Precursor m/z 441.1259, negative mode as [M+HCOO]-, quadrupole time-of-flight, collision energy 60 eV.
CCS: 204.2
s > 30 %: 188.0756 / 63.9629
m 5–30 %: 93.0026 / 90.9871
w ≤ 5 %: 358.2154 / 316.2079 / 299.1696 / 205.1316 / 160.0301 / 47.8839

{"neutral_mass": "396.1274", "fragments": "188.0756 C8H14NO2S-; 90.9871 C2H3O2S-; 63.9629 O2S-", "formula": "C19H25ClN2O3S", "groups": "urea, benzene ring, aryl chloride", "name": "5,5-dioxo-N-[(1r,3r)-3-(2-chlorophenyl)cyclobutyl]-5lambda6-thia-8-azaspiro[3.6]decane-8-carboxamide", "smiles": "O=C(NC1CC(c2ccccc2Cl)C1)N1CCC2(CCC2)S(=O)(=O)CC1"}
